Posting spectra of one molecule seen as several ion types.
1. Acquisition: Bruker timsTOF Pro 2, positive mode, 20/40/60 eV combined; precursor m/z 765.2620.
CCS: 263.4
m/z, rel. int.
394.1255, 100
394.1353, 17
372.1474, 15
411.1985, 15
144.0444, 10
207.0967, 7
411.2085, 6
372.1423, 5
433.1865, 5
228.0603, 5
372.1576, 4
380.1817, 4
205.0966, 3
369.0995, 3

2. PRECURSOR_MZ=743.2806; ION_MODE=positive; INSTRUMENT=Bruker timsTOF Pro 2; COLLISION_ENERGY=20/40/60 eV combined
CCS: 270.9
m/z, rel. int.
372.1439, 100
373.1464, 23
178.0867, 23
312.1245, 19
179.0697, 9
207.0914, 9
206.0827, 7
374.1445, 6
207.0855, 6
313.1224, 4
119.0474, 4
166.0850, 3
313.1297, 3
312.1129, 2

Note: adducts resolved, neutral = 371.1364 from 765.2620 as [2M+Na]+; 371.1367 from 743.2806 as [2M+H]+.
FORMULA	C20H21NO6
FRAGMENTS	from the [2M+H]+ precursor, 372.1439 C20H22NO6+, 312.1245 C18H18NO4+, 206.0827 C11H12NO3+, 179.0697 C10H11O3+, 178.0867 C10H12NO2+
SMILES	COC(=O)Cc1ccc(OCC(=O)Nc2ccc3c(c2)OCCCO3)cc1
